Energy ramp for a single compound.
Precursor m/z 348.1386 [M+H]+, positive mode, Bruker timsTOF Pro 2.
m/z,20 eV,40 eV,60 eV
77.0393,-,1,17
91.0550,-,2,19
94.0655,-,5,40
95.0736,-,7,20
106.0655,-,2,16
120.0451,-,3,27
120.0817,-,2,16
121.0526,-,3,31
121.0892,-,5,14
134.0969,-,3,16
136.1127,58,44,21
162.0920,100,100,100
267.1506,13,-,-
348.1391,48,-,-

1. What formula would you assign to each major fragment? 267.1506 C17H19N2O+; 162.0920 C10H12NO+; 136.1127 C9H14N+; 134.0969 C9H12N+; 121.0892 C8H11N+; 121.0526 C7H7NO+; 120.0817 C8H10N+; 120.0451 C7H6NO+
2. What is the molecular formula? C17H21N3O3S
3. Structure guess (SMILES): Cc1cc(C(=O)Nc2ccc(CS(N)(=O)=O)cc2)c(C)n1C1CC1
